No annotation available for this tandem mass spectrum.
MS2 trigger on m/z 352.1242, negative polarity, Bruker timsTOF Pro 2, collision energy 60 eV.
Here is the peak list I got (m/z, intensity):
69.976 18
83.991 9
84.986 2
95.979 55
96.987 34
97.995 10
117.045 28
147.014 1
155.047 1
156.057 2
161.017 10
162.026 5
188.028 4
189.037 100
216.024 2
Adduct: [M-H]-
Formula: C18H19N5OS
Smiles: CSc1cnn(-c2ccccc2)c1NC(=O)NCc1cccc(C)n1
Name: 1-[(6-methylpyridin-2-yl)methyl]-3-[4-(methylsulfanyl)-1-phenyl-1H-pyrazol-5-yl]urea
